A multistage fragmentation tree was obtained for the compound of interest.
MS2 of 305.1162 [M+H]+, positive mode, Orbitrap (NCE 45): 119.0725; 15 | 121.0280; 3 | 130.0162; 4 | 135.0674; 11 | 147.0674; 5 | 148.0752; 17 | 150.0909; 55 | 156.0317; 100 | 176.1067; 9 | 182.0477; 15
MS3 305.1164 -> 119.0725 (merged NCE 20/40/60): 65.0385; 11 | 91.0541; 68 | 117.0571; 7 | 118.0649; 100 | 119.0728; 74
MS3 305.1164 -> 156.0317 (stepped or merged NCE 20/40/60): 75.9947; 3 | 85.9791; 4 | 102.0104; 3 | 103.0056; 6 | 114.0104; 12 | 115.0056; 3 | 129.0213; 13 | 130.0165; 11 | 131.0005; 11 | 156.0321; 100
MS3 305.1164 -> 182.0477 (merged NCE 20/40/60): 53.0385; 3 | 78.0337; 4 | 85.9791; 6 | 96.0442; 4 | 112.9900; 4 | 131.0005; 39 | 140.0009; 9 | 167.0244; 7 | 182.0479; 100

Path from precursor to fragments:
C15H18ClN4O+ -(C7H9ClN3O)-> C8H9N+
C15H18ClN4O+ -(C9H11NO)-> C6H7ClN3+
C15H18ClN4O+ -(C7H9NO)-> C8H9ClN3+
Molecular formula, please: C15H17ClN4O
Translate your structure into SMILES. COc1cccc(N2CCN(c3ncc(Cl)cn3)CC2)c1
